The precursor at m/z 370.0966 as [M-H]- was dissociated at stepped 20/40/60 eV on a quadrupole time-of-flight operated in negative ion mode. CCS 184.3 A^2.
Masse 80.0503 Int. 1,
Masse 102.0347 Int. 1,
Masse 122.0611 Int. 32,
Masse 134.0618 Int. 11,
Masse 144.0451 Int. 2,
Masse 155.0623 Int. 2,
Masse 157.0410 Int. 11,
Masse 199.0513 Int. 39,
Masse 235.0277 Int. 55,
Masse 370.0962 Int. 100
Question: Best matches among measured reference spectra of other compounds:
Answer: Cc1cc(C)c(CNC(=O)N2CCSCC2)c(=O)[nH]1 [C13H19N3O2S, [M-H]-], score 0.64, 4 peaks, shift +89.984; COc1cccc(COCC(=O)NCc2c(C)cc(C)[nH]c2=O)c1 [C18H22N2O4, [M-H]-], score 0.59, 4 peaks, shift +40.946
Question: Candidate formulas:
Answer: C19H18ClN3O3 (+0.6 ppm), C11H22ClN5O5S (+2.3 ppm), C17H22FNO3S2 (+3.7 ppm), C20H13N5O3 (+5.5 ppm); 113 CHNOPSFCl formulas within 10 ppm
Question: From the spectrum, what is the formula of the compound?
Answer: C19H18ClN3O3
Question: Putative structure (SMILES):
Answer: Cc1cc(C)c(CNC(=O)c2c(-c3ccccc3Cl)noc2C)c(=O)[nH]1
